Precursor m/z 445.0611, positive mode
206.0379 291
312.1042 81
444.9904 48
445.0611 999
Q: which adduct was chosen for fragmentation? [M+H]+
Neutral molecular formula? C17H15F3N4O3S2
Peak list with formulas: 312.1042 C16H16N4OS+; 206.0379 C9H8N3OS+
Which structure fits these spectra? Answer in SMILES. Cc1nnc2sc(C(=O)NCc3ccc(S(=O)(=O)C(F)(F)F)cc3)c(N)c2c1C
MS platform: Orbitrap ID-X
CE: NCE 20
